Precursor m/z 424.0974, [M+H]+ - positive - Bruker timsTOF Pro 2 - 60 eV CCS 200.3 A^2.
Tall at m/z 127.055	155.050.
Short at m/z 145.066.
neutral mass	423.0889
candidate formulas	C16H20F3N3O3S2 (+0.7 ppm), C15H19F2N3O7S (-2.5 ppm), C21H17N3O5S (+2.9 ppm), C10H14F5N7O6 (-5.8 ppm), C18H18ClF4NO4 (+9.6 ppm); 231 CHNOPSFCl formulas within 10 ppm
formula	C21H17N3O5S
fragments	155.050 C11H7O+; 127.055 C10H7+
groups	ester; methoxy; benzene ring; pyrazole
smiles	COc1ccc(S(=O)(=O)n2nc(OC(=O)c3ccc4ccccc4c3)cc2N)cc1
